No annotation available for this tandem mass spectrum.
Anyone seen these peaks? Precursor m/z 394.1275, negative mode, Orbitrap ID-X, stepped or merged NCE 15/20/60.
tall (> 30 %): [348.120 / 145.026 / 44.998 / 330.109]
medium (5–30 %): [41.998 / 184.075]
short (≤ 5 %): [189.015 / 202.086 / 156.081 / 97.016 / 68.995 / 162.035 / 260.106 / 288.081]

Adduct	[M+HCOO]-
Neutral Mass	349.1290
Precursor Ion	C20H19F3NO4-
Fragments	348.120 C19H17F3NO2-, 41.998 CNO-
Neutral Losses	CH2O2 (formic acid from the adduct) to 348.120
Diagnostic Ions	41.998 = cyanate
Formula	C19H18F3NO2
Rdbe	10
Groups	amide; alcohol; benzene ring; trifluoromethyl
Smiles	O=C(NCC1(O)CCc2ccccc2C1)c1ccccc1C(F)(F)F
